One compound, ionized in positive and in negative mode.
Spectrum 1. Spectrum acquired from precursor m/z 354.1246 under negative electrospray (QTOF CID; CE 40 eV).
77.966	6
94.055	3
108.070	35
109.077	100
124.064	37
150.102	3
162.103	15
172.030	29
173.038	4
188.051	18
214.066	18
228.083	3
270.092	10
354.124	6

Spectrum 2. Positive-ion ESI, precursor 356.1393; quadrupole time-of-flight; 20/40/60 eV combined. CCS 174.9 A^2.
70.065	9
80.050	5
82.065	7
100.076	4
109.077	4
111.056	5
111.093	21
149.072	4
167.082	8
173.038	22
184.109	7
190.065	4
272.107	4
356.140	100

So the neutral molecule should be 355.1319 from 354.1246 as [M-H]-; 355.1320 from 356.1393 as [M+H]+.
formula: C14H21N5O4S
fragments: from the [M+H]+ precursor, 184.109 C8H14N3O2+, 167.082 C8H11N2O2+, 111.093 C6H11N2+, 82.065 C5H8N+, 70.065 C4H8N+
smiles: Cc1noc(C2CCC(CNS(=O)(=O)c3c[nH]c(C(C)C)n3)O2)n1
